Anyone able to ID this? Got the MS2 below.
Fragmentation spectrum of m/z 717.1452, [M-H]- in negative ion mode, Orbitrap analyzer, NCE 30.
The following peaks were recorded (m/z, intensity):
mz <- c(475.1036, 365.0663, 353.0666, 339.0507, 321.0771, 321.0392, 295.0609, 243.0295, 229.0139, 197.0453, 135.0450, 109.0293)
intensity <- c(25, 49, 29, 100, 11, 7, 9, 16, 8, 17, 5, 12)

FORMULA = C36H30O16
NAME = Rabdosiin
SMILES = O=C(OC(Cc1ccc(O)c(O)c1)C(=O)O)C1=Cc2cc(O)c(O)cc2C(c2ccc(O)c(O)c2)C1C(=O)OC(Cc1ccc(O)c(O)c1)C(=O)O
